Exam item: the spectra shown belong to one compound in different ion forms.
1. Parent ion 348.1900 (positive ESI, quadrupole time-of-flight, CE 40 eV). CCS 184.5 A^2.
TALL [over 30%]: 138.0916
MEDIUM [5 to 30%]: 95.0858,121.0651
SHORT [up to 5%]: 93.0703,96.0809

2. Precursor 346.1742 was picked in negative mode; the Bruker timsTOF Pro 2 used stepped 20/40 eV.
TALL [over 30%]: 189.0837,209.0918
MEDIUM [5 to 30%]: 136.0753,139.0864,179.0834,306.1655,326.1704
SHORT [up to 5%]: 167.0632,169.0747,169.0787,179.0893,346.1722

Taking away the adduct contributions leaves 347.1827 from 348.1900 as [M+H]+; 347.1815 from 346.1742 as [M-H]-.
1. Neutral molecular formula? C16H24F3N3O2
2. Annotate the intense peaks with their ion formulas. from the [M-H]- precursor, 326.1704 C16H22F2N3O2-; 209.0918 C8H12F3N2O-; 179.0834 C9H11N2O2-; 139.0864 C7H11N2O-; 136.0753 C8H10NO-
3. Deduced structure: O=C1CC2(NC(=O)NC(C3CCCC3)C(F)(F)F)CCCCC2N1
4. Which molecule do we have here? rac-3-[(3aR,7aS)-2-oxo-octahydro-1H-indol-3a-yl]-1-(1-cyclopentyl-2,2,2-trifluoroethyl)urea
